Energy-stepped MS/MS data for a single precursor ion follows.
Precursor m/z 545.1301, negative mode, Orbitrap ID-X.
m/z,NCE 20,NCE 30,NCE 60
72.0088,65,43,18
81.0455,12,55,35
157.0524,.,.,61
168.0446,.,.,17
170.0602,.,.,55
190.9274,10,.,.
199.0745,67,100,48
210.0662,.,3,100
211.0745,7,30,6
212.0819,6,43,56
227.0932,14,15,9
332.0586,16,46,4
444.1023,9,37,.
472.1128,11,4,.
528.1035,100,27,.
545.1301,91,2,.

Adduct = [M-H]-
Formula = C25H22ClF3N6O3
Smiles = OC(=O)C(N)Cc1ccc(-c2cc(OC(c3ccc(Cl)cc3-n3ccc(C)n3)C(F)(F)F)nc(N)n2)cc1
Name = Telotristat
